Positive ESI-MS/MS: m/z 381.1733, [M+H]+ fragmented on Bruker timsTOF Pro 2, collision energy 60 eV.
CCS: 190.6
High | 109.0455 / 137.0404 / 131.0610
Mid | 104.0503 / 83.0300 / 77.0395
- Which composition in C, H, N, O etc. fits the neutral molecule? C21H21FN4O2
- Can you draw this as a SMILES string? Cc1ccc(C(=O)N2CCN(C(=O)Cc3n[nH]c4ccccc34)CC2)cc1F
